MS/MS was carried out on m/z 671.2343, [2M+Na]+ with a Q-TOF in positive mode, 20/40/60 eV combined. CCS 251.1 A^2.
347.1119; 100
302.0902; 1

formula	C17H16N4O3
precursor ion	C34H32N8NaO6+
smiles	NC(=O)C(NC(=O)Cn1c(=O)[nH]c2ccccc21)c1ccccc1
